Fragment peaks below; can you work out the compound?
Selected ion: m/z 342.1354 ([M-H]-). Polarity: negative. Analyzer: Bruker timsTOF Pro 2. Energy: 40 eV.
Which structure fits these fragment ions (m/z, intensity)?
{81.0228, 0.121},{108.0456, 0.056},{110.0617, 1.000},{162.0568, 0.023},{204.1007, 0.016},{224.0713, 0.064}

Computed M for [M-H]-: 342.1354 + 1.0073 = 343.1427
Of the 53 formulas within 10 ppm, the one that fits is C19H21NO5 (+2.1 ppm, RDBE 10).
Diagnostic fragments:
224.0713 C14H10NO2-, loss of C5H10O3
110.0617 C6H8NO-, loss of C13H12O4
108.0456 C6H6NO-, loss of C13H14O4
81.0228 C4H3NO-, loss of C15H17O4
So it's Cc1oc(CNC(=O)C2CCCOC2c2ccccc2)cc1C(=O)O, which fits C19H21NO5.
